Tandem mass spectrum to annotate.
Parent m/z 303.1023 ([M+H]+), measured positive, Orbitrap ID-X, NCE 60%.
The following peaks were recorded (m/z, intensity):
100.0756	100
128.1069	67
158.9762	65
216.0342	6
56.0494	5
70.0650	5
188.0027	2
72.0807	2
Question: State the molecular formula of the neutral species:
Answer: C14H20Cl2N2O
Question: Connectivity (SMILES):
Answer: Clc1cccc(Cl)c1CNCCCN1CCOCC1
